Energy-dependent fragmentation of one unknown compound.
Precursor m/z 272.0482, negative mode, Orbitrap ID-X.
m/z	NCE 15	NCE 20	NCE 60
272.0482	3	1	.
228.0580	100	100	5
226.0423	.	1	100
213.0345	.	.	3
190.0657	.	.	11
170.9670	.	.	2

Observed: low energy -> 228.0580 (C14H11ClN-) base peak; high energy -> 226.0423 (C14H9ClN-) base peak.
ADDUCT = [M-H]-
FRAGMENTS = 228.0580 C14H11ClN-; 226.0423 C14H9ClN-; 190.0657 C14H8N-
FORMULA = C15H12ClNO2
CLASS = Organoheterocyclic compounds > Indoles and derivatives > Carbazoles
SMILES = CC(C(=O)O)c1ccc2c(c1)[nH]c1ccc(Cl)cc12
NAME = carprofen
